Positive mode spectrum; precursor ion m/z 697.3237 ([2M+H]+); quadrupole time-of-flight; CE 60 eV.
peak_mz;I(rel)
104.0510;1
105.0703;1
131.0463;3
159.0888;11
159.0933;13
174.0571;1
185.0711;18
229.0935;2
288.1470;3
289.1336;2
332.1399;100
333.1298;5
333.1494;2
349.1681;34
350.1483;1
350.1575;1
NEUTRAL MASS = 348.1586
FORMULA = C20H20N4O2
PRECURSOR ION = C40H41N8O4+
FRAGMENTS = 332.1399 C20H18N3O2+, 185.0711 C11H9N2O+, 159.0933 C10H11N2+
SMILES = Cc1ncc(C(=O)NCCc2cccc(C(N)=O)c2)n1-c1ccccc1
